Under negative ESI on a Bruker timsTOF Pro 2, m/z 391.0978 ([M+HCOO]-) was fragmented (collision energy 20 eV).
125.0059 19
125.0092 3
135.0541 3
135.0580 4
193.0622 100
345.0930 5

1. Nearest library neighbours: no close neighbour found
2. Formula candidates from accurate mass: C17H16ClFN4O (-0.2 ppm), C9H20ClFN6O3S (+1.7 ppm), C17H18N2O4S (+2.5 ppm); 95 CHNOPSFCl formulas within 10 ppm
3. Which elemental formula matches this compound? C17H18N2O4S
4. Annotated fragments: 345.0930 C17H17N2O4S-, 193.0622 C9H9N2O3-, 125.0059 C6H5OS-
5. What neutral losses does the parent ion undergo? CH2O2 (formic acid from the adduct) to 345.0930
6. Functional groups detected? amide, benzene ring
7. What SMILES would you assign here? c1cc(OCC(=O)NCCS(=O)c2ccccc2)cc(C(N)=O)c1
